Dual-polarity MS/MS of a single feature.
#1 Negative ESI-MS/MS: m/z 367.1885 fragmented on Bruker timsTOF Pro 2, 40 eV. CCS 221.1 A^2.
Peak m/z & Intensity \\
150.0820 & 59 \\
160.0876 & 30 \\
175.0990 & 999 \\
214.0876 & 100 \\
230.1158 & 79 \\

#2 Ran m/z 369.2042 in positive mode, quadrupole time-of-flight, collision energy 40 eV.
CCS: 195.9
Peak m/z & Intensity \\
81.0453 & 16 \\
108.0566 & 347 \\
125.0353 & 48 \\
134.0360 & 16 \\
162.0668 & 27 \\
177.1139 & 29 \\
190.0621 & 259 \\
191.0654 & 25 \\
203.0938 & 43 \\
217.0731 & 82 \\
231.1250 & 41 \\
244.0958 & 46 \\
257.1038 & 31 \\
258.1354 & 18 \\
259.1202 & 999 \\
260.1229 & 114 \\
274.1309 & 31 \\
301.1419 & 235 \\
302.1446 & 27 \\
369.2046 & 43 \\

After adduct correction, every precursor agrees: 368.1958 from 367.1885 as [M-H]-, 368.1969 from 369.2042 as [M+H]+.
formula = C19H24N6O2
fragments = from the [M+H]+ precursor, 301.1419 C14H17N6O2+, 231.1250 C12H15N4O+, 203.0938 C10H11N4O+, 125.0353 C5H5N2O2+, 108.0566 C5H6N3+
smiles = CC(C)c1nnc2ccc(NC(=O)CCc3nc(C4CCCC4)no3)cn12
name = 3-(3-cyclopentyl-1,2,4-oxadiazol-5-yl)-N-[3-(propan-2-yl)-[1,2,4]triazolo[4,3-a]pyridin-6-yl]propanamide
